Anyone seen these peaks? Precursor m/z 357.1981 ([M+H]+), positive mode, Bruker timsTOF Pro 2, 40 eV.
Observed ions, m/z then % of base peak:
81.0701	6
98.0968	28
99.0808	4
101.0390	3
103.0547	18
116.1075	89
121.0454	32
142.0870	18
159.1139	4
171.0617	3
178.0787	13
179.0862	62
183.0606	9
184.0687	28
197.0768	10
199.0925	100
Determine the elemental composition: C21H25FN2O2. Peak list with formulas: 199.0925 C14H12F+, 142.0870 C7H12NO2+, 121.0454 C8H6F+, 116.1075 C6H14NO+, 98.0968 C6H12N+. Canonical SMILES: O=C(NC(Cc1ccccc1)c1ccccc1F)N1CCC(CO)CC1.
